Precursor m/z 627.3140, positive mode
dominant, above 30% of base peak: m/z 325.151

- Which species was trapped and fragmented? [2M+Na]+
- What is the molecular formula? C17H22N2O3
- Instrument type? Bruker timsTOF Pro 2
- Which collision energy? 40 eV
- CCS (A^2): 244.7
